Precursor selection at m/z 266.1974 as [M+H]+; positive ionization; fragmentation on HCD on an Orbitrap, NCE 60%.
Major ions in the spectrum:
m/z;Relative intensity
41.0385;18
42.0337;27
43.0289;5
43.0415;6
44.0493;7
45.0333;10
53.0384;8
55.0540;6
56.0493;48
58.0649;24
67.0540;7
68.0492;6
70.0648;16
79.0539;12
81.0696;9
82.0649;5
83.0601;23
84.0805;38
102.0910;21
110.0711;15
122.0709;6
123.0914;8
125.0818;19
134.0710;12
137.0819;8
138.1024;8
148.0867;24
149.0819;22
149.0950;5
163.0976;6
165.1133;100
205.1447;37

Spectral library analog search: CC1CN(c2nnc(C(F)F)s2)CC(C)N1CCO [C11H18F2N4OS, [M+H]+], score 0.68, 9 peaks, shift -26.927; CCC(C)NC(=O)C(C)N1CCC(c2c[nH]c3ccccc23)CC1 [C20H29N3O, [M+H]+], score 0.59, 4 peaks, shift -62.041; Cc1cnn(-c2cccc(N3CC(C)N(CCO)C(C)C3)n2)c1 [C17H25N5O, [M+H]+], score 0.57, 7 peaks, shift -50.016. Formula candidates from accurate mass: C13H23N5O (-0.5 ppm), C12H27NO5 (+4.5 ppm), C10H24FN5O2 (-4.8 ppm). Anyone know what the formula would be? C13H23N5O. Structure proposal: Cc1nnc(N2CC(C)N(CCO)C(C)C2)nc1C. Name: 2-[(2R,6S)-4-(5,6-dimethyl-1,2,4-triazin-3-yl)-2,6-dimethylpiperazin-1-yl]ethan-1-ol.
